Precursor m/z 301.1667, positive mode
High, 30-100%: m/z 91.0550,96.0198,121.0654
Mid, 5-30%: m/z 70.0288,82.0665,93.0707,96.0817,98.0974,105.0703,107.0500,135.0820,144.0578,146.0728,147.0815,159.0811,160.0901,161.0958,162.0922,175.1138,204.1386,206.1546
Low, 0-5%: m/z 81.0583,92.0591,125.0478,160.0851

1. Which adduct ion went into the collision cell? [M+H]+
2. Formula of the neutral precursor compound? C16H20N4O2
3. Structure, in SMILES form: COc1ccccc1CC1CCN(C(=O)c2c[nH]nn2)CC1
4. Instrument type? Bruker timsTOF Pro 2
5. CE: 40 eV
6. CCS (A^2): 175.3
